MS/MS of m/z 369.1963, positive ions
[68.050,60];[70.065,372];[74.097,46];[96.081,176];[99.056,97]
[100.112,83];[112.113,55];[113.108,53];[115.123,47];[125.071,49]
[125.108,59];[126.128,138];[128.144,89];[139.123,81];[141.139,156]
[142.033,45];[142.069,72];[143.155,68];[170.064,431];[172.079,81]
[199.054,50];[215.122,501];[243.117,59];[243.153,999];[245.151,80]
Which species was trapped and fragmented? [M+H]+. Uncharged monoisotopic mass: 368.1882. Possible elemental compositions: C10H28N10OS2 (+0.3 ppm), C17H25F5N2O (+0.9 ppm), C17H28N4O3S (+2.2 ppm), C19H26F2N2O3 (-5.8 ppm), C16H32O7S (+5.8 ppm); 53 CHNOPSFCl formulas within 10 ppm. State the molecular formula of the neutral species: C17H28N4O3S. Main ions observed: 243.153 C12H23N2OS+; 215.122 C10H19N2OS+; 170.064 C8H12NOS+. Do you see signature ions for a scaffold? 70.065 = pyrrolinium (proline/pyrrolidine immonium). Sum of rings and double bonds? 6. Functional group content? amide; tertiary amine; thioether; pyrrolidine. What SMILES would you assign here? CCN(CC)C1CCN(C(=O)CSC(C)C(=O)Nc2cc(C)on2)C1. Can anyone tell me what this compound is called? 2-({2-[3-(diethylamino)pyrrolidin-1-yl]-2-oxoethyl}sulfanyl)-N-(5-methyl-1,2-oxazol-3-yl)propanamide. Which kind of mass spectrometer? Bruker timsTOF Pro 2. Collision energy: 40 eV. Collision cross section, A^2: 180.3.
